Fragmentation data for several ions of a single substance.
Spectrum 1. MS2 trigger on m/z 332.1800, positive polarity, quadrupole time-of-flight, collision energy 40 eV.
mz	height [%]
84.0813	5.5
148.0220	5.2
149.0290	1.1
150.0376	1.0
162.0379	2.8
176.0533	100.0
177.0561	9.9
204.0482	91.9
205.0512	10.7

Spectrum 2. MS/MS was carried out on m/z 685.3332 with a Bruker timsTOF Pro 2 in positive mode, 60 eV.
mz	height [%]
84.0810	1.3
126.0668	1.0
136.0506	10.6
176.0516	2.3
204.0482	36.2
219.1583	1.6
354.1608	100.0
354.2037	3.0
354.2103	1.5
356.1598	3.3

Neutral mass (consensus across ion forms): 331.1727 from 332.1800 as [M+H]+, 331.1720 from 685.3332 as [2M+Na]+
formula	C18H25N3OS
fragments	from the [M+H]+ precursor, 204.0482 C11H10NOS+; 176.0533 C10H10NS+; 148.0220 C8H6NS+; 84.0813 C5H10N+
smiles	CN(C)C1CCN(C(=O)CCCc2nc3ccccc3s2)CC1
